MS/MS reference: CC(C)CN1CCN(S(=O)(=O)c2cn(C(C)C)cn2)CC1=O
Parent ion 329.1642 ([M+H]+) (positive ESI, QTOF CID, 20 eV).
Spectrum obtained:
mz,intensity
329.1648,999
157.0437,894
175.0545,457
155.1189,140
301.1701,124
114.9974,21
Collision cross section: 174.0
